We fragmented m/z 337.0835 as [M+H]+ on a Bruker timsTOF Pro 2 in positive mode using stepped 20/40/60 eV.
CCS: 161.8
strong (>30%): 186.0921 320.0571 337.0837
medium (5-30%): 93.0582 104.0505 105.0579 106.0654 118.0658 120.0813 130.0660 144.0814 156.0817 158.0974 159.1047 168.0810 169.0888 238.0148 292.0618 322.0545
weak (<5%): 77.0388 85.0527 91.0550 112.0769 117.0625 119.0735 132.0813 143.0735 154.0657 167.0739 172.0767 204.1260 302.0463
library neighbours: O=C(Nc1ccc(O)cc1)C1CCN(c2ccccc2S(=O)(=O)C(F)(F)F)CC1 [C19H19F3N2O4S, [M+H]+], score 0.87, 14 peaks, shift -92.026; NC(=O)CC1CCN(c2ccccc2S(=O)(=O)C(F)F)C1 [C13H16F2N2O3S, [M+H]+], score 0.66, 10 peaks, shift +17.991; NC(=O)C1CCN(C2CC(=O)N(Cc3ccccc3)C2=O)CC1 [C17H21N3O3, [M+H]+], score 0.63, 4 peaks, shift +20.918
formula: C13H15F3N2O3S
fragments: 320.0571 C13H13F3NO3S+; 238.0148 C8H7F3NO2S+; 159.1047 C11H13N+
neutral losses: H3N (ammonia) to 320.0571
diagnostic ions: 77.0388 = phenyl
groups: amide; sulfone; aniline nitrogen; benzene ring; piperidine; trifluoromethyl
smiles: NC(=O)C1CCN(c2ccccc2S(=O)(=O)C(F)(F)F)CC1
